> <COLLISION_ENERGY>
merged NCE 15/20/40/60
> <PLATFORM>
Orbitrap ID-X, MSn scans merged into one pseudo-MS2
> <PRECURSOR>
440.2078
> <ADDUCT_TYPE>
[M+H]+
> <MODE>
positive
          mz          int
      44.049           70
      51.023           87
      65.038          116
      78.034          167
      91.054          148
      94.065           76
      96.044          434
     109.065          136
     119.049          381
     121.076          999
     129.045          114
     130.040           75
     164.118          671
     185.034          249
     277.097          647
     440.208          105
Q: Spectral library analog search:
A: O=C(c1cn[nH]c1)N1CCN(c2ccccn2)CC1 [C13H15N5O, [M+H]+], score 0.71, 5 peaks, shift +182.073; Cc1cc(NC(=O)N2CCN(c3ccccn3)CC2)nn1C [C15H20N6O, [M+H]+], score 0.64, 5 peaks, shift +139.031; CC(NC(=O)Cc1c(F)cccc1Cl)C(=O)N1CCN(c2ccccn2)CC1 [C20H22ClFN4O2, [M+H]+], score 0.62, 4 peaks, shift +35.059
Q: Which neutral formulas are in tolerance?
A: C26H25N5O2 (-0.7 ppm), C23H31F2NO3S (+2.9 ppm), C16H31F5N3O3P (-4.1 ppm); 62 CHNOPSFCl formulas within 5 ppm
Q: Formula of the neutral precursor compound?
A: C26H25N5O2
Q: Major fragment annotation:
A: 277.097 C17H13N2O2+; 185.034 C10H5N2O2+; 164.118 C9H14N3+; 121.076 C7H9N2+; 119.049 C8H7O+; 96.044 C5H6NO+; 91.054 C7H7+; 78.034 C5H4N+
Q: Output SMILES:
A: Cc1cccc(C(=O)Nc2c(C(=O)N3CCN(c4ccccn4)CC3)[nH]c3ccccc23)c1
